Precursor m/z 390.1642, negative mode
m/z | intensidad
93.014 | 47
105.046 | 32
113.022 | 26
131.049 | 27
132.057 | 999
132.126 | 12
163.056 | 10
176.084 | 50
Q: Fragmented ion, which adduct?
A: [M-H]-
Q: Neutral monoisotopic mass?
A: 391.1707
Q: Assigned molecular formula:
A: C20H23F2N3O3
Q: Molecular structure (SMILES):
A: CC1Cc2c(C(=O)NC3(c4ccc(F)cc4F)CCOCC3)n[nH]c2C(C)O1
Q: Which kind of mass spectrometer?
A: Bruker timsTOF Pro 2
Q: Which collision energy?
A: 60 eV
Q: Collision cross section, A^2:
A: 196.9
